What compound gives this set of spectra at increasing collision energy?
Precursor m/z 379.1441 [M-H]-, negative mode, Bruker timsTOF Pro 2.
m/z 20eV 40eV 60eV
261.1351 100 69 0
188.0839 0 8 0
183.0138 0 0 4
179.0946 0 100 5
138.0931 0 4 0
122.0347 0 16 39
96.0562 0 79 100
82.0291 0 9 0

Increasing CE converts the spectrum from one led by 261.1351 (C13H17N4O2-) to one led by 96.0562 (C4H6N3-).
Major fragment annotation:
261.1351 C13H17N4O2-, 179.0946 C8H11N4O-, 122.0347 C5H4N3O-, 96.0562 C4H6N3-
What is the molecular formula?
C17H24N4O4S
Structure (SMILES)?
CCN(CC(=O)Nc1cc(C)nn1C1CCS(=O)(=O)C1)Cc1ccoc1
Assigned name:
N-[1-(1,1-dioxo-1lambda6-thiolan-3-yl)-3-methyl-1H-pyrazol-5-yl]-2-{ethyl[(furan-3-yl)methyl]amino}acetamide
